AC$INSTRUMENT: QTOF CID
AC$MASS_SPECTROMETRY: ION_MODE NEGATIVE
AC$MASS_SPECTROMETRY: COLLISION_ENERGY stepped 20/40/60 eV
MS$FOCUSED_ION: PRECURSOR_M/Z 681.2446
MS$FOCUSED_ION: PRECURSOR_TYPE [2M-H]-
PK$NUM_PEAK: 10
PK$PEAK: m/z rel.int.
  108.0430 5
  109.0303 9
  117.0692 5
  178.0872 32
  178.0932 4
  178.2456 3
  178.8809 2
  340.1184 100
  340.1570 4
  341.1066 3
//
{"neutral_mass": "341.1263", "formula": "C19H19NO5", "fragments": "340.1184 C19H18NO5-, 178.0872 C10H12NO2-, 117.0692 C9H9-, 109.0303 C6H5O2-", "name": "3-[(2,3-dihydro-1,4-benzodioxin-2-yl)formamido]-3-(3-methylphenyl)propanoic acid", "smiles": "c1ccc2c(c1)OC(C(=O)NC(CC(=O)O)c1cccc(C)c1)CO2"}
